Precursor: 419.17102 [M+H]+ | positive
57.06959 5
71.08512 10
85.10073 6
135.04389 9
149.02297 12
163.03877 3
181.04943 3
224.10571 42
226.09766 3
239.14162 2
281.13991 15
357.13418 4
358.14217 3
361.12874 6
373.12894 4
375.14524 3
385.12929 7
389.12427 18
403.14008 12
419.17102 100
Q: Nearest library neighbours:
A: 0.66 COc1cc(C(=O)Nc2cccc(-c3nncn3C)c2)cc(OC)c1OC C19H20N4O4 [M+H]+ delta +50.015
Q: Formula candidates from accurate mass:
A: C23H22N4O4 (-0.9 ppm), C17H27ClF4N2O3 (-2.1 ppm), C15H27Cl2F3N6 (+2.7 ppm); 80 CHNOPSFCl formulas within 5 ppm
Q: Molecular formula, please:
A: C23H22N4O4
Q: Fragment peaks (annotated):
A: 403.14008 C22H19N4O4+; 389.12427 C21H17N4O4+; 385.12929 C22H17N4O3+; 373.12894 C21H17N4O3+; 361.12874 C20H17N4O3+; 357.13418 C21H17N4O2+; 149.02297 C8H5O3+; 135.04389 C8H7O2+
Q: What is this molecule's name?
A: 3,4,5-trimethoxy-N-(4-(7-methylimidazo[1,2-a]pyrimidin-2-yl)phenyl)benzamide
Q: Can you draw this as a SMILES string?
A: COc1cc(C(=O)Nc2ccc(-c3cn4ccc(C)nc4n3)cc2)cc(OC)c1OC
Q: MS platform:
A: Orbitrap ID-X
Q: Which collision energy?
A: stepped or merged NCE 20/45/60
